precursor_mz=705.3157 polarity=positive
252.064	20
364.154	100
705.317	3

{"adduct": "[2M+Na]+", "formula": "C20H23NO4", "smiles": "CC(OC(=O)c1nc(-c2ccccc2)oc1C1CC1)C1CCOCC1", "instrument": "Bruker timsTOF Pro 2", "collision_energy": "20/40/60 eV combined", "ccs": "270.8"}
